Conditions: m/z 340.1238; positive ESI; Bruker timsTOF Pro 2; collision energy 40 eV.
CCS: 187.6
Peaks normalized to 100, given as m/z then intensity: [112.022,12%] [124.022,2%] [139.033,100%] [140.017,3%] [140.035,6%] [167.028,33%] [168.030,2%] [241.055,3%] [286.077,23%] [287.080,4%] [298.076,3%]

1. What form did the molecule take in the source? [M+H]+
2. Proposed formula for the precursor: C17H18N5OS+
3. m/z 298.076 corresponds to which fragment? C14H12N5OS+
4. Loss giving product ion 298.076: C3H6
5. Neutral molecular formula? C17H17N5OS
6. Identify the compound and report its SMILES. n1ccc(C=Cc2ncc(-c3nc(C)cs3)c(=O)[nH]2)n1CC1CC1
